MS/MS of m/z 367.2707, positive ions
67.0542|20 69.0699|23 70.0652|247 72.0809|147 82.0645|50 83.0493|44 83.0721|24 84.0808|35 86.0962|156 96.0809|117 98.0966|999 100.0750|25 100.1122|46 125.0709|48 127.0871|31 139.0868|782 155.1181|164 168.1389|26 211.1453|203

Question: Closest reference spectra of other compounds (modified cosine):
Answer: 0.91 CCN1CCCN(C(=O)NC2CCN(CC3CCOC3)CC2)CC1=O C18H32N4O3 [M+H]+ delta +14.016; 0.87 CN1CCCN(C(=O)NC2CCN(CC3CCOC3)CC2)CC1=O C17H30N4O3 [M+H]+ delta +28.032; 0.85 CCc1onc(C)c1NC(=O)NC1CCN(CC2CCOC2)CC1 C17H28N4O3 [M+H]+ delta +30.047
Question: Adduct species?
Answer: [M+H]+
Question: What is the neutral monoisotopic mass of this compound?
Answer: 366.2631
Question: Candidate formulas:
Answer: C19H34N4O3 (+0.9 ppm), C18H38O7 (+4.6 ppm), C12H31FN10O2 (+5.1 ppm), C19H37ClF2N2 (+5.7 ppm), C14H32F2N8O (-9.0 ppm); 19 CHNOPSFCl formulas within 10 ppm
Question: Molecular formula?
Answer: C19H34N4O3
Question: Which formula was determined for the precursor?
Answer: C19H35N4O3+
Question: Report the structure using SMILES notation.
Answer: C1CN(CCC)C(=O)CN(C(=O)NC2CCN(CC3CCOC3)CC2)C1
Question: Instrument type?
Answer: Bruker timsTOF Pro 2
Question: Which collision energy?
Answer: 60 eV
Question: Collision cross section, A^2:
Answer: 189.9
